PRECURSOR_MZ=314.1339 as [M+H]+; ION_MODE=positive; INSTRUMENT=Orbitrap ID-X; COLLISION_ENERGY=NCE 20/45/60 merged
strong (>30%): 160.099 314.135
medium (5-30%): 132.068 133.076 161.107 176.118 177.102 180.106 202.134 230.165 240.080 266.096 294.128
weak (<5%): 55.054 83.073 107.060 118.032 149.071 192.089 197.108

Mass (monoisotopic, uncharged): 313.1260
Precursor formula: C14H21FN3O2S+
Top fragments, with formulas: 294.128 C14H20N3O2S+; 266.096 C12H16N3O2S+; 240.080 C10H14N3O2S+; 161.107 C10H13N2+; 160.099 C10H12N2+; 133.076 C8H9N2+; 132.068 C8H8N2+; 107.060 C6H7N2+
Peak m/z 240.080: C10H14N3O2S+
What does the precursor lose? FH (hydrogen fluoride) to 294.128
Formula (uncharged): C14H20FN3O2S
rdbe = 6
Anyone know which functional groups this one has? aniline nitrogen, sulfonamide, pyridine, piperidine, pyrrolidine
Deduced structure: c1c(S(=O)(=O)N2CCCC2)ccnc1N1CCCC(F)C1
